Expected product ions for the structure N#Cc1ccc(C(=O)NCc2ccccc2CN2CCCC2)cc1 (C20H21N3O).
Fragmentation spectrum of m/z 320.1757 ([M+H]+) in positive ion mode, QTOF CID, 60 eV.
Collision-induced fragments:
75.0230 : 6 C6H3+
102.0341 : 100 C7H4N+
105.0702 : 6 C8H9+
118.0655 : 7 C8H8N+
130.0292 : 41 C8H4NO+
130.0406 : 11
Ion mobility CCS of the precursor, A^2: 181.9
